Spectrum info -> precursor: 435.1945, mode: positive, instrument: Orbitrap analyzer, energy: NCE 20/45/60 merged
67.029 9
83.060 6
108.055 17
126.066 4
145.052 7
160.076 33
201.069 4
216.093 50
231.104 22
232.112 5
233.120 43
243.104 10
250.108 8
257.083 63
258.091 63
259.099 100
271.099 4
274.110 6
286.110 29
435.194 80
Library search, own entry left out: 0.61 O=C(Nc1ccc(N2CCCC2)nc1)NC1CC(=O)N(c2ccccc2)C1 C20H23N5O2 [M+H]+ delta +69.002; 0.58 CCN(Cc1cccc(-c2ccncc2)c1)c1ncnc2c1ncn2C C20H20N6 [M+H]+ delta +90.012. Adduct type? [M+H]+. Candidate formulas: C12H28F2N8O5S (+0.2 ppm), C25H26F4O2 (+0.8 ppm), C13H32FN6O5PS (-1.0 ppm), C23H23FN6O2 (+1.3 ppm), C26H22N6O (+3.9 ppm); 91 CHNOPSFCl formulas within 5 ppm. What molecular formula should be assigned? C23H23FN6O2. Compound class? Azoles / Triazoles. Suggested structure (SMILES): CCc1ccc(NC(=O)Cn2nc3cc(C)nc(Nc4ccc(F)c(C)c4)n3c2=O)cc1.
